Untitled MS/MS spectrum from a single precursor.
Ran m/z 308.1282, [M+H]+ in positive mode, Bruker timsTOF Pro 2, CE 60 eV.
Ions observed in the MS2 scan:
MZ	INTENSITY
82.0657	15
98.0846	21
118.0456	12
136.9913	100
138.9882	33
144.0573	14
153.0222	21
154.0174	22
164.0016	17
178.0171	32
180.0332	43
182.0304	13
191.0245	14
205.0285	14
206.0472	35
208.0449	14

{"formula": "C14H18ClN5O", "smiles": "Clc1cc(C#N)cnc1N1CCN(CC(=O)NCC)CC1"}
